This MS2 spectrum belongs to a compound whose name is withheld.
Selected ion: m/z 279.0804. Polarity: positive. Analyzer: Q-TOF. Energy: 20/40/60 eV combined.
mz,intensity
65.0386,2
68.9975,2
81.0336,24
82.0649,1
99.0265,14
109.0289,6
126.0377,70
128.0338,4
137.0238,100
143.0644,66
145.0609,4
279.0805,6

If [M+H]+ is correct, the neutral compound is 279.0804 - 1.0073 = 278.0731 Da.
Within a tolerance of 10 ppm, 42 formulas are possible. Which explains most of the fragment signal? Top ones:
C10H15FN2O4S -1.9 ppm, 100%
C13H14N2O3S +2.2 ppm, 100%
C8H15ClN6OS +5.3 ppm, 98%
C7H15N6O2PS +5.9 ppm, 100%
Candidate C13H14N2O3S preferred (+2.2 ppm, RDBE 8); candidates such as C10H15FN2O4S achieve the same coverage only with more heteroatom kinds.
Candidate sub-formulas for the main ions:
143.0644 C6H11N2S+, loss of C7H4O3
137.0238 C7H5O3+, loss of C6H10N2S
126.0377 C6H8NS+, loss of C7H7NO3
109.0289 C6H5O2+, loss of C7H10N2OS
81.0336 C5H5O+, loss of C8H10N2O2S
Substructures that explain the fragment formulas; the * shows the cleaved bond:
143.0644 *NCc1ncc(CC)s1
137.0238 *C(=O)c1ccc(O)cc1O
126.0377 *Cc1ncc(CC)s1
109.0289 *c1ccc(O)cc1O
Spectrum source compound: c1c(O)ccc(C(=O)NCc2ncc(CC)s2)c1O, C13H14N2O3S.
